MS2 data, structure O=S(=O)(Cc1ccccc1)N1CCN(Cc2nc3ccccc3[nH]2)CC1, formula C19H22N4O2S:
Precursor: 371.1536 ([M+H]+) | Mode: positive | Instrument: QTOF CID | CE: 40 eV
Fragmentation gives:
moz: 253.1008 | rel: 10 | ion: C12H17N2O2S+; moz: 221.1074 | rel: 8; moz: 189.1391 | rel: 16;
moz: 177.1390 | rel: 5; moz: 146.0970 | rel: 5; moz: 133.0757 | rel: 3 | ion: C8H9N2+;
moz: 131.0608 | rel: 62 | ion: C8H7N2+; moz: 99.0917 | rel: 5 | ion: C5H11N2+; moz: 91.0543 | rel: 100 | ion: C7H7+;
moz: 70.0651 | rel: 4 | ion: C4H8N+
Ion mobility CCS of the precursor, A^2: 185.4
